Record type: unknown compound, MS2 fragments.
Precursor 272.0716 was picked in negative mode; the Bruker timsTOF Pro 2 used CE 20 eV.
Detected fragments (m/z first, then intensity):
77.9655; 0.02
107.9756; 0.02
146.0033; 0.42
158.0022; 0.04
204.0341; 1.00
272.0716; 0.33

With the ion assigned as [M-H]-, the free molecule has mass 272.0716 + 1.0073 = 273.0789.
36 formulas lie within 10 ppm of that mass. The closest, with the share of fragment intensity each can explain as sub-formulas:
C9H13FN5O2P -0.8 ppm, 98%
C10H15N3O4S +2.0 ppm, 100%
C7H16FN3O5S -2.2 ppm, 98%
C8H20NO5PS -4.0 ppm, 98%
C7H13F2N3O6 +6.0 ppm, 97%
The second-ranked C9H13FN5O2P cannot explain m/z 77.9655, whereas C10H15N3O4S assigns it as NO2S-.
Consensus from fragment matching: C10H15N3O4S (+2.0 ppm error, RDBE 5).
Taking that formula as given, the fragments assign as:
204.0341 C7H10NO4S-, loss of C3H4N2
158.0022 C4H4N3O2S-, loss of C6H10O2
146.0033 C3H4N3O2S-, loss of C7H10O2
Answer: C10H15N3O4S, O=C(O)C1(CNS(=O)(=O)c2c[nH]cn2)CCCC1
